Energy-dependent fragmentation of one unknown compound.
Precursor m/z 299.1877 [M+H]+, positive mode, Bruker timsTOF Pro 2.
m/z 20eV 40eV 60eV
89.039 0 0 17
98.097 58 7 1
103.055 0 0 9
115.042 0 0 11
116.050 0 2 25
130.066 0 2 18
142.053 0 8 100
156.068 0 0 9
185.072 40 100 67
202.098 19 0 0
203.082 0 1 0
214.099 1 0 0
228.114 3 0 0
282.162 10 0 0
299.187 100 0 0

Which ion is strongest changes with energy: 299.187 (C17H23N4O+) at the low end, 142.053 (C9H6N2+) at the high end.
Can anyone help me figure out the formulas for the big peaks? 202.098 C11H12N3O+; 185.072 C11H9N2O+; 142.053 C9H6N2+; 98.097 C6H12N+. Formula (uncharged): C17H22N4O. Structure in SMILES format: C1CN(C(=O)c2cc(C)n(-c3ccccc3)n2)C(C)CC1N.
